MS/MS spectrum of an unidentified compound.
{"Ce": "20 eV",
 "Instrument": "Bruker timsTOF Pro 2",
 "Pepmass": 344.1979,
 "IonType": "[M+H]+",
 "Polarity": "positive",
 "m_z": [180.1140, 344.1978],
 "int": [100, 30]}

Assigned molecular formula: C19H25N3O3. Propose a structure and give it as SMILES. CCOCc1nc(C)cc(N2CC3(CCOCC3)C2c2ccco2)n1.
